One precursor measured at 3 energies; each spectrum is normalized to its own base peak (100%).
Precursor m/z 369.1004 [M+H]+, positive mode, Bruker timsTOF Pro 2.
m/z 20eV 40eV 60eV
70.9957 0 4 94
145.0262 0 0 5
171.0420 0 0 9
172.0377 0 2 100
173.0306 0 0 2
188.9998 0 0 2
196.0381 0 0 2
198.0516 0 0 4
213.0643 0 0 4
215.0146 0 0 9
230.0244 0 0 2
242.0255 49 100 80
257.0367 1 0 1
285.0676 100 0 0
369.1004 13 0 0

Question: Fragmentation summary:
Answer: 285.0676 C13H12F3N2S+; 242.0255 C11H7F3NS+
Question: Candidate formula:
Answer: C16H15F3N4OS
Question: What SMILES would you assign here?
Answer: Cc1nc(CN(C)Cc2csc(-c3ccc(C(F)(F)F)cc3)n2)no1
